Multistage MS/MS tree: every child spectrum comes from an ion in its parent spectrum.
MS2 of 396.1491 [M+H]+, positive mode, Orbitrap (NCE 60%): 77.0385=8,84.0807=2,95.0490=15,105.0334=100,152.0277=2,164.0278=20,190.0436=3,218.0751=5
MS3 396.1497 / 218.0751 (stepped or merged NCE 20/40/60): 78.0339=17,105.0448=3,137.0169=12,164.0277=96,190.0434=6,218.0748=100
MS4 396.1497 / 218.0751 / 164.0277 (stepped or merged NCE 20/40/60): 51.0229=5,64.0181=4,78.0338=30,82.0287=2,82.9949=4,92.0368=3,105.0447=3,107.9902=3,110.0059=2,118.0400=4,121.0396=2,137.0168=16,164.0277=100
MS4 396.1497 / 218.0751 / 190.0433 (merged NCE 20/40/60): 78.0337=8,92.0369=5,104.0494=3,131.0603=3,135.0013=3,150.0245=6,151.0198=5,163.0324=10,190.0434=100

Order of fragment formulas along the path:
C20H22N5O2S+, minus C9H10N2O2 gives C11H12N3S+, minus C4H6 gives C7H6N3S+
C20H22N5O2S+, minus C9H10N2O2 gives C11H12N3S+, minus C2H4 gives C9H8N3S+
- What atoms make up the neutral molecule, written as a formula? C20H21N5O2S
- Can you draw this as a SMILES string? O=C(CNC(=O)c1ccccc1)NC1CCN(c2nc3cccnc3s2)CC1
